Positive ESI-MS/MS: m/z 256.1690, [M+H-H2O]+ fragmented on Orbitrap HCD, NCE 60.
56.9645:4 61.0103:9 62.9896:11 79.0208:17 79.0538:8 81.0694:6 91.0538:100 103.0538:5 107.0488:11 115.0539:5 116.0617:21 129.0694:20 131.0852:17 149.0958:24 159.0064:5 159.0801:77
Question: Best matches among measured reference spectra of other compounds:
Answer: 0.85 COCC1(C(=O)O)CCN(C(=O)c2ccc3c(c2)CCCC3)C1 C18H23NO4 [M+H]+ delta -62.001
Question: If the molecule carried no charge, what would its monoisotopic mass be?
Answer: 273.1729
Question: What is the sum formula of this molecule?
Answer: C17H23NO2
Question: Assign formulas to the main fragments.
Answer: 159.0801 C11H11O+; 131.0852 C10H11+; 129.0694 C10H9+; 116.0617 C9H8+; 91.0538 C7H7+
Question: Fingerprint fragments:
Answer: 91.0538 = benzyl/tropylium
Question: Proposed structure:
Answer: CC1(O)CCCN(C(=O)c2ccc3c(c2)CCCC3)C1
